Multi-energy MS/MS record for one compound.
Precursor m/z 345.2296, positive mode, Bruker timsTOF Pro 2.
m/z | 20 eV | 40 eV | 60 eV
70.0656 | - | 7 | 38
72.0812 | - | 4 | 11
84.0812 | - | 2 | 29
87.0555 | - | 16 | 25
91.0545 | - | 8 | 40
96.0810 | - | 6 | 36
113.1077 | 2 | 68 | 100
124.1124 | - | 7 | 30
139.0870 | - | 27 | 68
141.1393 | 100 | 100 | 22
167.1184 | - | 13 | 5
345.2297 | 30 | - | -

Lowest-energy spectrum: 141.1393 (C8H17N2+) on top. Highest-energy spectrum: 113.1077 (C6H13N2+) on top.
ADDUCT	[M+H]+
FORMULA	C19H28N4O2
SMILES	O=C(Cc1ccccc1)NCCNC(=O)N1CCC(N2CCCC2)C1
